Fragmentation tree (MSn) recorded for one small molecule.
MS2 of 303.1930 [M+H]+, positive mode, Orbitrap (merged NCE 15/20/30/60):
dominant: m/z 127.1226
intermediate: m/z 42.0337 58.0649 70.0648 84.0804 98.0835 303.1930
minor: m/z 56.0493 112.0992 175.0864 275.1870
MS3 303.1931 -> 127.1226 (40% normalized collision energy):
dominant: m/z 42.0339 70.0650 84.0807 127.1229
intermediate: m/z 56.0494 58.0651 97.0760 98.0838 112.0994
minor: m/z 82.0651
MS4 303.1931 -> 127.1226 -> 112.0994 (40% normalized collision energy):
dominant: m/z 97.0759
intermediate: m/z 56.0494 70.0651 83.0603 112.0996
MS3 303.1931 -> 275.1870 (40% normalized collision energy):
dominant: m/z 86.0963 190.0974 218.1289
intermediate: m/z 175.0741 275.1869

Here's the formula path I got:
C15H23N6O+ -(C8H8N4O)-> C7H15N2+ -(CH3)-> C6H12N2+
C15H23N6O+ -(N2)-> C15H23N4O+
- Molecular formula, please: C15H22N6O
- Structure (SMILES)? COc1cccc(-c2cn(CCN3CCN(C)CC3)nn2)n1
